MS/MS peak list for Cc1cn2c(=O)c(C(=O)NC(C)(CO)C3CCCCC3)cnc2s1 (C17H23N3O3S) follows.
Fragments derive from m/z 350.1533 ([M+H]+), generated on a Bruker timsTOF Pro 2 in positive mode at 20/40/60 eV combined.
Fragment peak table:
350.1545 5, 332.1442 5, 210.0342 32, 193.0078 100, 192.0235 3, 125.0174 33, 98.0064 3, 81.0703 3
Ion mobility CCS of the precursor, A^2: 183.7
